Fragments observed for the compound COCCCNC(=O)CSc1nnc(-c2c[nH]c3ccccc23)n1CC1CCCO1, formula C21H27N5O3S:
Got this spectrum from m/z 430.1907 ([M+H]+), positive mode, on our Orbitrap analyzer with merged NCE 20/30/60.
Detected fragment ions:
341.106 100 C17H17N4O2S+
144.044 97
85.065 44 C5H9O+
198.066 42
430.190 37 C21H28N5O3S+
43.018 30 C2H3O+
229.054 23 C11H9N4S+
67.054 20 C5H7+
